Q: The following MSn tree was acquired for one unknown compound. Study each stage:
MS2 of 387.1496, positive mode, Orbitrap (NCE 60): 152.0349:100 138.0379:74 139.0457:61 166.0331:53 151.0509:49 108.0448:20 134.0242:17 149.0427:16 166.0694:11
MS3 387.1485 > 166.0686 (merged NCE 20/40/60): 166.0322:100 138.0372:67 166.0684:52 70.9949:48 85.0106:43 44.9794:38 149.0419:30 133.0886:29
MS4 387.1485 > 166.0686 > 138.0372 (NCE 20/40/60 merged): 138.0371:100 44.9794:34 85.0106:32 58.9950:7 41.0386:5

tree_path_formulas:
C19H23N4O3S+ -(C10H11N3O3)-> C9H12NS+ -(C2H4)-> C7H8NS+
Q: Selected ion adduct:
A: [M+H]+
Q: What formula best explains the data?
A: C19H22N4O3S
Q: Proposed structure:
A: Cc1nc(C2CCC2)sc1CC(=O)N1CC2CC1C2c1ocnc1C(N)=O
